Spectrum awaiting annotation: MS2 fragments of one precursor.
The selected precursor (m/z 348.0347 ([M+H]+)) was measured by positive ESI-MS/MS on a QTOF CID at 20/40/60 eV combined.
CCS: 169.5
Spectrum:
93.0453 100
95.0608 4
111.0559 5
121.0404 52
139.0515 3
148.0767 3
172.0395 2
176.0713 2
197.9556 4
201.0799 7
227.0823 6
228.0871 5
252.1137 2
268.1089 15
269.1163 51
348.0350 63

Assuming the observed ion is [M+H]+, M is 348.0347 - 1.0073 = 347.0274 Da.
Elemental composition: C15H14BrN3O2, +1.4 ppm, RDBE 10.
With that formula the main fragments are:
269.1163 C15H15N3O2+, loss of a bromine radical (Br)
268.1089 C15H14N3O2+, loss of hydrogen bromide (BrH)
197.9556 C7H5BrNO+, loss of C8H10N2O
148.0767 C9H10NO+, loss of C6H5BrN2O
121.0404 C6H5N2O+, loss of C9H10BrNO
95.0608 C5H7N2+, loss of C10H8BrNO2
93.0453 C5H5N2+, loss of C10H10BrNO2
Pieces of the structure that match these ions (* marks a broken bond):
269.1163 *c1ccc2c(c1)N(C(=O)c1cnc(C)cn1)CC(C)O2
268.1089 *c1ccc2c(c1)N(C(=O)c1cnc(C)cn1)CC(C)O2
148.0767 *c1ccc2c(c1)N(*)CC(C)O2
121.0404 *C(=O)c1cnc(C)cn1
Spectrum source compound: Cc1cnc(C(=O)N2CC(C)Oc3ccc(Br)cc32)cn1, C15H14BrN3O2.
